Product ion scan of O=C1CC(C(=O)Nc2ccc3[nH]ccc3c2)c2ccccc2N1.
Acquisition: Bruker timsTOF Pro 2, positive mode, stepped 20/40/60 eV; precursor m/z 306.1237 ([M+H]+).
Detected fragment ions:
101.0383/0.07
116.0495/0.12
118.0653/0.06
128.0499/0.86
133.0764/0.60
146.0606/1.00
288.1135/0.06
306.1243/0.09
Ion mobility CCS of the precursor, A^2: 173.1
